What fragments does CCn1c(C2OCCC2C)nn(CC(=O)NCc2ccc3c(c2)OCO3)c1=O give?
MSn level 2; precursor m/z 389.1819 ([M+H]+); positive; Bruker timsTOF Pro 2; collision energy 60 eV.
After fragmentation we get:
{77.039, 21} C6H5+
{79.054, 8} C6H7+
{105.034, 10} C7H5O+
{135.045, 100} C8H7O2+
